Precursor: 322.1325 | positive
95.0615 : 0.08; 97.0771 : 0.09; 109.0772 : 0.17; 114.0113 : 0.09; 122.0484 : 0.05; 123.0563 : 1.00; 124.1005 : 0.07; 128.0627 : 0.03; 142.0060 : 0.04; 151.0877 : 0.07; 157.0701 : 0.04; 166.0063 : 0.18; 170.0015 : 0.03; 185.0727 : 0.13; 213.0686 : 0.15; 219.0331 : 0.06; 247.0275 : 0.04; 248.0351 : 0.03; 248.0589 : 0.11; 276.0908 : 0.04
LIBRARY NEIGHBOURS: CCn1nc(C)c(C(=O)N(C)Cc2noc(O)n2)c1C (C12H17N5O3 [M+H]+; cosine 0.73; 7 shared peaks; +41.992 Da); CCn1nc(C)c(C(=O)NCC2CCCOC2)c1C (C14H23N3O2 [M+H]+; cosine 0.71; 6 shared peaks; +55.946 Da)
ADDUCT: [M+H]+
FORMULA: C16H20ClN3O2
FRAGMENTS: 248.0589 C12H11ClN3O+; 166.0063 C8H5ClNO+; 109.0772 C6H9N2+
SMILES: CCOc1c(Cl)cccc1NC(=O)c1c(C)nn(CC)c1C
INSTRUMENT: Bruker timsTOF Pro 2
COLLISION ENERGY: 60 eV
CCS: 174.9
